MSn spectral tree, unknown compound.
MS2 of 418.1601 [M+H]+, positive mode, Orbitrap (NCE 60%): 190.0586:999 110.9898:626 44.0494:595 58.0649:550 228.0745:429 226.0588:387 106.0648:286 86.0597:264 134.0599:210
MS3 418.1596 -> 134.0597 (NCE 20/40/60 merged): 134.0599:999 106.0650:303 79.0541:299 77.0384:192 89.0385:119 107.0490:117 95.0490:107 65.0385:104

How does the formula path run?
C19H19F3N7O+ -(C11H11F3N6)-> C8H8NO+
formula: C19H18F3N7O
smiles: O=C(Cn1nnc2ccccc21)N1CC2CN(c3nccc(C(F)(F)F)n3)CC2C1
